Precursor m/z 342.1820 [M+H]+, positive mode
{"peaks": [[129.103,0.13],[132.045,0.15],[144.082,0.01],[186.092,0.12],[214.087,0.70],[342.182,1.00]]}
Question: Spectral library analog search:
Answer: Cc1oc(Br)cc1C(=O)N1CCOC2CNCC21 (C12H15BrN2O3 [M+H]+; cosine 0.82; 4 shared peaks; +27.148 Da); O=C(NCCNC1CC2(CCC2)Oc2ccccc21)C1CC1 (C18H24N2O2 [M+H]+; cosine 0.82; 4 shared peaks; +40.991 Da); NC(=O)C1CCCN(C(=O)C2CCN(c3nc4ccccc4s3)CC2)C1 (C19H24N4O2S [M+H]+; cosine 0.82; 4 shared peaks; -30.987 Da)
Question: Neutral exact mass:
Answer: 341.1739
Question: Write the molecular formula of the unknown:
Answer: C19H23N3O3
Question: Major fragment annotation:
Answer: 214.087 C13H12NO2+, 186.092 C12H12NO+, 132.045 C8H6NO+, 129.103 C6H13N2O+
Question: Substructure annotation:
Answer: amide, tertiary amine, benzene ring, piperidine, furan
Question: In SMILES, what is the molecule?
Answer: Cc1ccoc1C(=O)Nc1ccccc1CN1CCCC(C(N)=O)C1
Question: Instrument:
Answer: Bruker timsTOF Pro 2
Question: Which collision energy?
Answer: 20 eV
Question: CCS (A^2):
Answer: 181.5
